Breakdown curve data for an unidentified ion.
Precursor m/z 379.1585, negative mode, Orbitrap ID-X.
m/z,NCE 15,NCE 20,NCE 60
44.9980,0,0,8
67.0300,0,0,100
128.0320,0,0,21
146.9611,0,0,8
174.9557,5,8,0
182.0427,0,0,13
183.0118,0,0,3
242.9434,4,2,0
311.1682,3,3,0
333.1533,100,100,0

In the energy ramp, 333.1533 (C17H19F2N4O-) starts as the base peak and 67.0300 (C3H3N2-) ends as it.
ADDUCT	[M+HCOO]-
FORMULA	C17H20F2N4O
SMILES	CC(C(=O)Nc1ccc(F)c(F)c1)N1CCCC(n2cccn2)C1
